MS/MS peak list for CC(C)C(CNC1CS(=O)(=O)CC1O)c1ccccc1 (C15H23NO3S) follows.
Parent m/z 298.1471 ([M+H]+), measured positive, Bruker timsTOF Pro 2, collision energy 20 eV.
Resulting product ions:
91.055|62.8[C7H7+] 105.070|44.2[C8H9+] 147.117|9.8[C11H15+] 152.038|27.4[C4H10NO3S+]
298.147|100.0[C15H24NO3S+]
